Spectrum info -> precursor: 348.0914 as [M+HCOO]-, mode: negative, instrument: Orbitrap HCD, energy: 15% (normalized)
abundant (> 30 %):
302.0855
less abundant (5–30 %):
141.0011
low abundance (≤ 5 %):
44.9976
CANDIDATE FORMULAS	C6H13ClF3N9 (-0.8 ppm), C16H17NO3S (+0.9 ppm), C9H17N7OS2 (-1.3 ppm), C11H18ClN5OS (+3.8 ppm), C17H10FN5 (+3.9 ppm); 21 CHNOPSFCl formulas within 5 ppm
FORMULA	C16H17NO3S
NEUTRAL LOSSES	CH2O2 (formic acid from the adduct) to 302.0855
RDBE	9
SMILES	Cc1ccccc1NC(=O)CCS(=O)(=O)c1ccccc1
NAME	3-(benzenesulfonyl)-N-(2-methylphenyl)propanamide
